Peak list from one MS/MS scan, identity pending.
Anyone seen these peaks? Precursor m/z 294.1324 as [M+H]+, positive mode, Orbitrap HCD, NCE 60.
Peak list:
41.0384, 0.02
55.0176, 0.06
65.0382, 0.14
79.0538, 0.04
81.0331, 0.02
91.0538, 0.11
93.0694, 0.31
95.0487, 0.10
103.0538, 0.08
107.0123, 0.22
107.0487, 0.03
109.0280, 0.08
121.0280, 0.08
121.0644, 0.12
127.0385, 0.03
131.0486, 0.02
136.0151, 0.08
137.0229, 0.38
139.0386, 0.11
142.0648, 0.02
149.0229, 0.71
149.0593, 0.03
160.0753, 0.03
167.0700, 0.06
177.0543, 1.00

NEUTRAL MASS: 293.1263
FORMULA: C15H19NO5
SMILES: C(C)(C)C(NC(=O)c1ccc2c(c1)OCCCO2)C(=O)O
